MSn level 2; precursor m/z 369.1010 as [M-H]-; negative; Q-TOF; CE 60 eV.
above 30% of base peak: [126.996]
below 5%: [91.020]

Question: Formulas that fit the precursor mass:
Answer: C20H19ClN2O3 (-0.4 ppm), C12H22F4O6S (+2.6 ppm), C16H20FN2O5P (-3.0 ppm); 127 CHNOPSFCl formulas within 10 ppm
Question: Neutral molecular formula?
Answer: C20H19ClN2O3
Question: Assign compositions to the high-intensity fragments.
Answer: 126.996 C6H4ClO-
Question: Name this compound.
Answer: 3-[(2-chlorophenoxy)methyl]-N-(pyrrolidin-3-yl)-1-benzofuran-2-carboxamide
Question: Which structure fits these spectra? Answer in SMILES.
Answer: O=C(NC1CCNC1)c1oc2ccccc2c1COc1ccccc1Cl
